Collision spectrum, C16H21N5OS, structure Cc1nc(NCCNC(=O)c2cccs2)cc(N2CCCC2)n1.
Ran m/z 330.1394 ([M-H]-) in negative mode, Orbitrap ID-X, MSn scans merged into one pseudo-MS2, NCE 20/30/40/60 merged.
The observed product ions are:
41.998 745 CNO-
82.995 918 C4H3S-
177.114 54 C9H13N4-
246.136 999 C12H16N5O-
330.140 540 C16H20N5OS-
